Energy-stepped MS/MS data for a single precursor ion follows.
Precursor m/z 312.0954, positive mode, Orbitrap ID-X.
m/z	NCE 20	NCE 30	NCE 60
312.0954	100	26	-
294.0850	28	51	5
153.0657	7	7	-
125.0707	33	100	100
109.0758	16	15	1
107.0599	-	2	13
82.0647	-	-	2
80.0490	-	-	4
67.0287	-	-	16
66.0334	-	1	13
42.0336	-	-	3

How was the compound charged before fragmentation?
[M+H]+
Label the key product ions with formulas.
294.0850 C14H11F3N3O+; 109.0758 C6H9N2+; 107.0599 C6H7N2+
Formula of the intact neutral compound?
C14H12F3N3O2
Which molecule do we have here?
4,6-Dimethyl-N-[4-(trifluoromethoxy)phenyl]pyrimidine-2-carboxamide
Write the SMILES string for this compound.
Cc1cc(C)nc(C(=O)Nc2ccc(OC(F)(F)F)cc2)n1
